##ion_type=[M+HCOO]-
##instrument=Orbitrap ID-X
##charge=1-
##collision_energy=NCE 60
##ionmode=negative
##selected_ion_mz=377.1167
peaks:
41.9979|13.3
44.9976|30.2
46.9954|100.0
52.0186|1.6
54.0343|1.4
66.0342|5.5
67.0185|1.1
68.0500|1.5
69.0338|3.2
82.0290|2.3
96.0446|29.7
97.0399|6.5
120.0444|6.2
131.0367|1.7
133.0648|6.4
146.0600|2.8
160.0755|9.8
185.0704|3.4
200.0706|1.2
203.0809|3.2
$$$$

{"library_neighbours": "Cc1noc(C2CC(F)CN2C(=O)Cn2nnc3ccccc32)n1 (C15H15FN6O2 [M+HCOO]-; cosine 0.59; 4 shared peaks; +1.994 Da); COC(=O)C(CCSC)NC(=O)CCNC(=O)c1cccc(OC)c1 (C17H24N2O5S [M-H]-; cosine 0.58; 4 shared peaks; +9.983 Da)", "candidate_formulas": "C11H23Cl2FN4O2 (+0.9 ppm), C20H16F4 (-1.0 ppm), C14H24ClF3OS (-1.1 ppm), C17H20N2O3S (-2.9 ppm), C13H22ClN4O2P (+4.8 ppm); 38 CHNOPSFCl formulas within 5 ppm", "formula": "C17H20N2O3S", "fragments": "160.0755 C10H10NO-; 133.0648 C9H9O-; 96.0446 C5H6NO-; 46.9954 CH3S-; 41.9979 CNO-", "smiles": "CSCCC(NC(=O)c1ccccc1)C(=O)NCc1ccco1", "name": "N-[1-{[(2-furylmethyl)amino]carbonyl}-3-(methylsulfanyl)propyl]benzamide"}
